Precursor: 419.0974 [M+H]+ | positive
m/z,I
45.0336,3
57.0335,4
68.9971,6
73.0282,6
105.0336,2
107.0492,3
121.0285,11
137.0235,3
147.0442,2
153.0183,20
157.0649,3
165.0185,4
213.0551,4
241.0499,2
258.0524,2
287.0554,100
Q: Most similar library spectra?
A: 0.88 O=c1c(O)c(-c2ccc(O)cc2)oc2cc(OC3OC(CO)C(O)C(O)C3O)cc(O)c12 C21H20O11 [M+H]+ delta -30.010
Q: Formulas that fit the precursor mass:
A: C16H14F4N4O5 (+0.2 ppm), C20H18O10 (+0.3 ppm), C14H24Cl2N2O8 (-2.0 ppm), C16H18Cl2F2N6O (+3.4 ppm), C10H20Cl2N8O6 (+4.4 ppm); 131 CHNOPSFCl formulas within 5 ppm
Q: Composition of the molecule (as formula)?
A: C20H18O10
Q: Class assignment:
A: Flavonoid glycosides
Q: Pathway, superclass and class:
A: Shikimates and Phenylpropanoids > Flavonoids > Flavonols
Q: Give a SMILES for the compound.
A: c1(O)cc(O)cc2oc(-c3ccc(O)cc3)c(OC3OCC(O)C(O)C3O)c(=O)c12
Q: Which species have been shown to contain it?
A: Rosa gallica, Rosa chinensis
Q: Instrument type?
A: Orbitrap ID-X, MSn scans merged into one pseudo-MS2
Q: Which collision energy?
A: NCE 15/20/40/60 merged
